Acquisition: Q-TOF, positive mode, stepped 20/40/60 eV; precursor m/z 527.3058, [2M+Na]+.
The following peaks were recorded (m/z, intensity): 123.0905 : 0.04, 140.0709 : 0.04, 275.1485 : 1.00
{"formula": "C12H20N4O2", "smiles": "CCOC1CCN(C(=O)CCn2ccnn2)CC1"}
